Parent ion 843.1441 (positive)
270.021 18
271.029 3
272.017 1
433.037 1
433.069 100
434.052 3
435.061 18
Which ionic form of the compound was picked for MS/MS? [2M+Na]+. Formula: C18H19FN2O4S2. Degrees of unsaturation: 10. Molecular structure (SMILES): c1ccc2nc(C(C)CNS(=O)(=O)c3cc(OC)c(OC)cc3F)sc2c1. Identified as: N-[2-(1,3-benzothiazol-2-yl)propyl]-2-fluoro-4,5-dimethoxybenzene-1-sulfonamide. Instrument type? Bruker timsTOF Pro 2. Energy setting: 20/40/60 eV combined. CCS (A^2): 280.4.
